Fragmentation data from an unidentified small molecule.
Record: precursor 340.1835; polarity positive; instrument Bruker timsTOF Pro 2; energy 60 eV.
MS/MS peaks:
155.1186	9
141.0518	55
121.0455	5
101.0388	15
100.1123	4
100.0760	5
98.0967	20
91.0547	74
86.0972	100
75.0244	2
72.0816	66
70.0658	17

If [M+H]+ is correct, the neutral compound is 340.1835 - 1.0073 = 339.1762 Da.
Accurate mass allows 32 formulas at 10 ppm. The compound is C17H23F2N3O2 (+1.2 ppm, 7 rings plus double bonds).
Major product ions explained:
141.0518 C8H7F2+, loss of C9H17N3O2
98.0967 C6H12N+, loss of C11H12F2N2O2
91.0547 C7H7+, loss of C10H17F2N3O2; benzyl/tropylium
86.0972 C5H12N+, loss of C12H12F2N2O2
72.0816 C4H10N+, loss of C13H14F2N2O2
Fragmentation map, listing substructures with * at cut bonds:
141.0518 *Cc1ccc(C(F)F)cc1
98.0967 *CCCN(*)CCC
91.0547 *Cc1ccc(*)cc1
86.0972 *CCN(*)CCC
The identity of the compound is CCCN1CCCN(C(=O)NCc2ccc(C(F)F)cc2)CC1=O, formula C17H23F2N3O2.
